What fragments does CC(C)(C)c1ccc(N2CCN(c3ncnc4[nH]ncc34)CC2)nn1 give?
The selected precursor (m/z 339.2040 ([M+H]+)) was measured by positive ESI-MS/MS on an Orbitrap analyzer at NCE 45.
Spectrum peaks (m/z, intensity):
{"mz_array": [162.0773,163.1103,178.1339,188.0931,189.1261,204.1496,205.1451,296.1620,339.2036],
 "intensity_array": [960,91,1000,408,50,821,27,31,188],
 "annotation": ["C7H8N5+","C9H13N3+","C10H16N3+","C9H10N5+","C11H15N3+","C12H18N3+","C11H17N4+","C15H18N7+","C17H23N8+"]}
